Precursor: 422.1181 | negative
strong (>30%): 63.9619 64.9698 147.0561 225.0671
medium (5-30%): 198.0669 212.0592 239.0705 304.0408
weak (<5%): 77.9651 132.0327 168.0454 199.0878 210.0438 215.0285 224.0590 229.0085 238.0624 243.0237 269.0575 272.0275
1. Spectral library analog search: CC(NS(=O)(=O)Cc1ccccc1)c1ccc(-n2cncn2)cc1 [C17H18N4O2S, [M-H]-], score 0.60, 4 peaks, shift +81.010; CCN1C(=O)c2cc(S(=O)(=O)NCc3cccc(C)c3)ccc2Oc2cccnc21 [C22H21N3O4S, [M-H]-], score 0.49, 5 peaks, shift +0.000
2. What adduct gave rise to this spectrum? [M-H]-
3. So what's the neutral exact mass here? 423.1253
4. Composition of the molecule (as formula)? C22H21N3O4S
5. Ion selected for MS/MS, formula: C22H20N3O4S-
6. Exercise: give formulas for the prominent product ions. 243.0237 C12H7N2O2S-, 225.0671 C13H9N2O2-, 224.0590 C13H8N2O2-, 215.0285 C11H7N2OS-, 212.0592 C12H8N2O2-, 199.0878 C12H11N2O-, 64.9698 HO2S-, 63.9619 O2S-
7. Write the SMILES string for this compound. Cc1ccc(CNS(=O)(=O)c2ccc3c(c2)C(=O)N(C)c2ncccc2O3)cc1C
8. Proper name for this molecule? N-(3,4-dimethylbenzyl)-11-methyl-10-oxo-10,11-dihydropyrido[3,2-b][1,4]benzoxazepine-8-sulfonamide
9. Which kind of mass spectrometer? Orbitrap ID-X
10. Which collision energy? NCE 60
